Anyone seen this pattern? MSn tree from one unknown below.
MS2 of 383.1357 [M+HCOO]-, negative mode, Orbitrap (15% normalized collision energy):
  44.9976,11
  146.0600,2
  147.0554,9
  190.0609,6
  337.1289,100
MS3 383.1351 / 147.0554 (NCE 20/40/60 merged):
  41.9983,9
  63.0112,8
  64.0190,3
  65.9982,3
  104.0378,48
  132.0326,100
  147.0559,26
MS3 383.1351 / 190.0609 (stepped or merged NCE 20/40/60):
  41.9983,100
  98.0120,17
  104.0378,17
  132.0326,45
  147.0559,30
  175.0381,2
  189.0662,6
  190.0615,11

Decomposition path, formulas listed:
C19H19N4O5-, minus C11H12N2O4 gives C8H7N2O-
C19H19N4O5-, minus C10H11NO3 gives C9H8N3O2-
Q: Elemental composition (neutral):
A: C18H18N4O3
Q: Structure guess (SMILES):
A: c1ccccc1CC(NC(=O)c1cnn2ccc(OC)cc12)C(N)=O
